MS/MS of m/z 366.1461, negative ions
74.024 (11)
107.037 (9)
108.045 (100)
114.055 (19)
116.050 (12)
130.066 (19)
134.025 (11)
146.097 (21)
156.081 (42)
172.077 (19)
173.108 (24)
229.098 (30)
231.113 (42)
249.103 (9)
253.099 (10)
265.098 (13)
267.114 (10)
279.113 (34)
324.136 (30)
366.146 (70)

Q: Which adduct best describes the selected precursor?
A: [M-H]-
Q: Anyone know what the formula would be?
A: C20H21N3O4
Q: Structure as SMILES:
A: Cc1ccc(C(=O)N2CC(CC3COCC(=O)N3)c3ccccc32)c(=O)[nH]1
Q: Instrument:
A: Bruker timsTOF Pro 2
Q: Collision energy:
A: 40 eV
Q: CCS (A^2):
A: 188.2
